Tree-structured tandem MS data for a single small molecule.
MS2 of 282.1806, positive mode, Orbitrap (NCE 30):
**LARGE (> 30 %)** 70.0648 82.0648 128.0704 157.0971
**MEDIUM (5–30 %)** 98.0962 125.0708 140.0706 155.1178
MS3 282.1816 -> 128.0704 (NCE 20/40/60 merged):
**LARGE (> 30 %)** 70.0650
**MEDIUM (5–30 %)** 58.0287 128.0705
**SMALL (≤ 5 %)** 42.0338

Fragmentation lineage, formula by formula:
C14H24N3O3+ -(C8H14N2O)-> C6H10NO2+
Question: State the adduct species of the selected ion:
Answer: [M+H]+
Question: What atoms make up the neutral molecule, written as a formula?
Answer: C14H23N3O3
Question: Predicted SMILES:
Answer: O=C1COC2(CCN(C(=O)NC3CCCCC3)CC2)N1
